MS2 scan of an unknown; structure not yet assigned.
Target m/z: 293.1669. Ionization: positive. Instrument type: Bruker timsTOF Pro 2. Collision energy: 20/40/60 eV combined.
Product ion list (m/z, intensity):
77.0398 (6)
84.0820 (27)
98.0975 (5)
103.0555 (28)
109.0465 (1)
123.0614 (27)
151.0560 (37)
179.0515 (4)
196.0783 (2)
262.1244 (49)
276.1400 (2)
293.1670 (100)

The [M+H]+ assignment implies a neutral mass of 293.1669 - 1.0073 = 292.1596 Da.
15 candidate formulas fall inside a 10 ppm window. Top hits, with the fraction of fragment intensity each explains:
C13H22F2N2O3 -0.8 ppm, 50%
C16H21FN2O2 +3.1 ppm, 85%
C9H18F2N8O +8.4 ppm, 63%
Checked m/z 179.0515 again - fits C10H8FO2+ under C16H21FN2O2, nothing fits under C9H18F2N8O.
Of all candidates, C16H21FN2O2 explains the product ions best (+3.1 ppm, RDBE 7).
Explained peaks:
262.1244 C15H17FNO2+, loss of methylamine (CH5N)
151.0560 C9H8FO+, loss of C7H14N2O
123.0614 C8H8F+, loss of C8H14N2O2
98.0975 C6H12N+, loss of C10H10FNO2
84.0820 C5H10N+, loss of C11H12FNO2
Fragmentation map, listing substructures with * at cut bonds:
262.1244 *C1(N(C)C(=O)C2COc3cc(F)ccc3C2)CCC1
151.0560 *C1COc2cc(F)ccc2C1
98.0975 *CC1(N(*)C)CCC1
84.0820 *C1(CN)CCC1
With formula C16H21FN2O2, the structure that explains the spectrum is CN(C(=O)C1COc2cc(F)ccc2C1)C1(CN)CCC1.
